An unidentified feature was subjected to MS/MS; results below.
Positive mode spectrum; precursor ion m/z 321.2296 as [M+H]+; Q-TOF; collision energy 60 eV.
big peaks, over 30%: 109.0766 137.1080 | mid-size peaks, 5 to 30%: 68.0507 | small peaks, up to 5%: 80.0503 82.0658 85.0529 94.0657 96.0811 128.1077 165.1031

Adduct [M+H]+ -> M = 321.2296 - 1.0073 = 320.2223 Da
Elemental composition C17H28N4O2 (+3.4 ppm, RDBE 6), picked from 12 formulas within 10 ppm.
Taking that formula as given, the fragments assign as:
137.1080 C8H13N2+, loss of C9H16N2O2
109.0766 C6H9N2+, loss of C11H20N2O2
68.0507 C4H6N+, loss of C13H23N3O2
Bond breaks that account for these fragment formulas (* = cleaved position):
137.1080 *Cc1c(C)nn(CC)c1C
Conclusion: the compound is CCn1nc(C)c(CC(=O)NCC2CN(C3CC3)CCO2)c1C, formula C17H28N4O2.
